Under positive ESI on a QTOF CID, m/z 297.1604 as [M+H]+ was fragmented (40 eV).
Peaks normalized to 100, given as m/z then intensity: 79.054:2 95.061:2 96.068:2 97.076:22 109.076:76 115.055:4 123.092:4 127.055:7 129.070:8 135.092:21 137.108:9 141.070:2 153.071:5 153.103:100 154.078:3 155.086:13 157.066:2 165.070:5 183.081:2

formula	C18H20N2O2
name	1-(3,5-dimethyl-1H-pyrazol-1-yl)-3-(naphthalen-2-yloxy)propan-2-ol
smiles	Cc1cc(C)n(CC(O)COc2ccc3ccccc3c2)n1
